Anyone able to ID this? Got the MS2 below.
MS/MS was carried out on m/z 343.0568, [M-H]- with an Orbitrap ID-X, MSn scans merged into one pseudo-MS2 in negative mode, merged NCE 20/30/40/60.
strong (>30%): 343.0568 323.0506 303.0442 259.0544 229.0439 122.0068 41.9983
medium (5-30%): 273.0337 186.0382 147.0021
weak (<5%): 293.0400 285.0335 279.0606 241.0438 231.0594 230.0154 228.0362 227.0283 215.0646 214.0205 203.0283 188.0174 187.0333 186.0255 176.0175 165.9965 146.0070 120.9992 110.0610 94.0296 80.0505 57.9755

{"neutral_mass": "344.0642", "fragments": "323.0506 C14H12FN2O4S-, 303.0442 C14H11N2O4S-, 273.0337 C13H9N2O3S-, 259.0544 C13H11N2O2S-, 229.0439 C12H9N2OS-, 147.0021 C7H3N2S-, 122.0068 C6H4NS-, 41.9983 CNO-", "diagnostic_ions": "41.9983 = cyanate", "formula": "C14H14F2N2O4S", "rdbe": "8", "groups": "carboxylic acid, amide, thiophene", "smiles": "C1(NC(=O)c2cc3sc(C(=O)O)cc3[nH]2)CCOCCC1(F)F"}
